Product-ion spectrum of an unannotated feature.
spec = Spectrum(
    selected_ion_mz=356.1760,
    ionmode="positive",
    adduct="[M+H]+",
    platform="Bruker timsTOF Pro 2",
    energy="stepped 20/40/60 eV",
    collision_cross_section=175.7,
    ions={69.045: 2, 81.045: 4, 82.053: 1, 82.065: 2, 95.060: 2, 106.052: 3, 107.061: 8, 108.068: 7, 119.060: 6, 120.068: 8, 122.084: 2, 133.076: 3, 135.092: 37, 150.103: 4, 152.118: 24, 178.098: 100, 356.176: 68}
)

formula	C15H25N5O3S
smiles	N(CC1CCN(S(C)(=O)=O)C1)C(=O)N1CCC(c2ncc[nH]2)CC1
name	4-(1H-imidazol-2-yl)-N-[(1-methanesulfonylpyrrolidin-3-yl)methyl]piperidine-1-carboxamide
